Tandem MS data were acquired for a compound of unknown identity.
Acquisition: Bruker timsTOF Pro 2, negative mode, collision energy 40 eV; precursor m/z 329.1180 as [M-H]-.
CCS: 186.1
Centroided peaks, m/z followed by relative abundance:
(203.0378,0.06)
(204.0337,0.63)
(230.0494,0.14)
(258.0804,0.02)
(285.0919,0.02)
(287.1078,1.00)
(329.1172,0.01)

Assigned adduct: [M-H]-. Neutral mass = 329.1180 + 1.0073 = 330.1253 Da.
Got 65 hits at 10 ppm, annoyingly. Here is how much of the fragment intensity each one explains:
C14H22N2O5S +1.0 ppm, 100%
C17H19ClN4O +1.6 ppm, 100%
C16H19N4O2P +2.2 ppm, 100%
C15H15FN6O2 +3.7 ppm, 100%
Tie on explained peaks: C17H19ClN4O vs C14H22N2O5S. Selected C17H19ClN4O at +1.6 ppm, RDBE 10.
Interpretation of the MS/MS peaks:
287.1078 C15H16ClN4-, loss of ketene (C2H2O)
230.0494 C12H9ClN3-, loss of C5H9NO
204.0337 C10H7ClN3-, loss of C7H11NO
203.0378 C11H8ClN2-, loss of C6H10N2O
Fragment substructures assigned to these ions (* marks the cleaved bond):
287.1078 *N1CCC(Nc2cc(-c3cccc(Cl)c3)ncn2)CC1
204.0337 *Nc1cc(-c2cccc(Cl)c2)ncn1
Structure: CC(=O)N1CCC(Nc2cc(-c3cccc(Cl)c3)ncn2)CC1 (C17H19ClN4O).
